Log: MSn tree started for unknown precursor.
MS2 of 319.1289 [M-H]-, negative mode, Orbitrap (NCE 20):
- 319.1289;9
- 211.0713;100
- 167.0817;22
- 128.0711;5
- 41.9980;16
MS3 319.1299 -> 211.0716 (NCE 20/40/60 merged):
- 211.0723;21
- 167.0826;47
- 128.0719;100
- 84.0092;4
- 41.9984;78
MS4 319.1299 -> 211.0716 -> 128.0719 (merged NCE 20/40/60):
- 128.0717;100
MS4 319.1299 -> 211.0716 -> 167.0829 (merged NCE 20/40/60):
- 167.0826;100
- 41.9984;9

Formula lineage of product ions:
C16H19N2O5- -(C7H8O)-> C9H11N2O4- -(C3HNO2)-> C6H10NO2-
C16H19N2O5- -(C7H8O)-> C9H11N2O4- -(CO2)-> C8H11N2O2-
Predicted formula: C16H20N2O5. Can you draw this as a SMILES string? CC1(C(=O)O)CCCN1C(=O)CNC(=O)OCc1ccccc1.
